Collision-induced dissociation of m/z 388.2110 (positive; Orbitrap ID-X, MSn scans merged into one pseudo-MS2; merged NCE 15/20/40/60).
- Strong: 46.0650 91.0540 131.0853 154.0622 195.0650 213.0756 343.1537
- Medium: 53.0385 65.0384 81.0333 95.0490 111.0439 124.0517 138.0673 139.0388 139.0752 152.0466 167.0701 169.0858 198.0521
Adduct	[M+H]+
Precursor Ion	C22H30NO5+
Formula	C22H29NO5
Groups	ester; methoxy; tertiary amine; benzene ring
Smiles	CCC(COC(=O)c1cc(OC)c(OC)c(OC)c1)(c1ccccc1)N(C)C
Name	2-(dimethylamino)-2-phenylbutyl 3,4,5-trimethoxybenzoate
